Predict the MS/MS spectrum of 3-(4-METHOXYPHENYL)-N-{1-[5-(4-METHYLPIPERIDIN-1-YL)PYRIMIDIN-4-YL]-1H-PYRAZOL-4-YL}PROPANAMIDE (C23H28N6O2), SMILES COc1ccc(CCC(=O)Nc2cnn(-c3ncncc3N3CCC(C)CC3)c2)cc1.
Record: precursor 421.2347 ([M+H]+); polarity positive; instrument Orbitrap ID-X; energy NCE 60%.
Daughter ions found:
84.0556: 4 C3H6N3+, 98.0965: 2 C6H12N+, 106.0401: 5 C5H4N3+, 108.0557: 3 C5H6N3+, 120.0559: 3 C6H6N3+, 121.0649: 100 C8H9O+, 134.0714: 4 C7H8N3+, 135.0805: 2 C9H11O+,
162.0777: 5 C7H8N5+, 176.1187: 5 C10H14N3+, 189.1139: 11, 191.1295: 3, 203.1296: 4, 205.1450: 2, 215.1297: 2, 230.1405: 3 C12H16N5+,
232.1561: 4
